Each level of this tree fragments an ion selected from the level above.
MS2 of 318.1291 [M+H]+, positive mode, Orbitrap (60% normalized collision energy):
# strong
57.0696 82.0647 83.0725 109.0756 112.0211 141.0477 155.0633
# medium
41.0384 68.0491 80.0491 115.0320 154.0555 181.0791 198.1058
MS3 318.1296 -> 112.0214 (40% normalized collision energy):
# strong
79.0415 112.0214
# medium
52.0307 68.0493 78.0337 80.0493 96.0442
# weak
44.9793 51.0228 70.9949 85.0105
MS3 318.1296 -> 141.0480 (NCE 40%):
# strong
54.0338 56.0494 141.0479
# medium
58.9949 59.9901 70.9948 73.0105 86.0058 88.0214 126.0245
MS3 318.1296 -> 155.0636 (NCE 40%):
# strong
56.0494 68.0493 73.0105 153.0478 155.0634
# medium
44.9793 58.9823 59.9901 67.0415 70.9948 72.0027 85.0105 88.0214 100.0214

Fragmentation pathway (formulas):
C13H24N3O2S2+ -(C8H18N2O2S)-> C5H6NS+
C13H24N3O2S2+ -(C7H15NO2S)-> C6H9N2S+
C13H24N3O2S2+ -(C6H13NO2S)-> C7H11N2S+
Write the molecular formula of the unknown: C13H23N3O2S2. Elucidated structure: CCCCS(=O)(=O)N1CCC(c2nnc(CC)s2)CC1.
